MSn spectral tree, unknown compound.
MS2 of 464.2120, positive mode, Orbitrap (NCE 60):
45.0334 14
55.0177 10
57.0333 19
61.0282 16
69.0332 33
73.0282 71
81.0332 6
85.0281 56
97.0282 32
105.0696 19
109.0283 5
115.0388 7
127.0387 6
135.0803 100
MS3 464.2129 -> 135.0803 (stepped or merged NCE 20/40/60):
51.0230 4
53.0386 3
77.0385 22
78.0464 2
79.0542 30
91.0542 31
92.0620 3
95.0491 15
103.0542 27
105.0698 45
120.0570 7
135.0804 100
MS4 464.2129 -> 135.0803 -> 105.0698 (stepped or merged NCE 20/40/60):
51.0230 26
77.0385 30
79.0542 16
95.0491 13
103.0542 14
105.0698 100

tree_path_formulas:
C20H34NO11+ -(C11H23NO10)-> C9H11O+ -(CH2O)-> C8H9+
1. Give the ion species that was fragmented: [M+NH4]+
2. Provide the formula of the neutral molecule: C20H30O11
3. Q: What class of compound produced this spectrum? Carbohydrates and carbohydrate conjugates
4. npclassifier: Shikimates and Phenylpropanoids > Phenylethanoids (C6-C2) > Phenylethanoids
5. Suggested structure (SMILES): O(C)c1ccc(CCOC2OC(COC3OCC(O)C(O)C3O)C(O)C(O)C2O)cc1
6. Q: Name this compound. 2-(4-methoxyphenyl)ethyl 6-O-a-L-arabinopyranosyl-b-D-glucopyranoside
7. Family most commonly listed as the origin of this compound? Crassulaceae
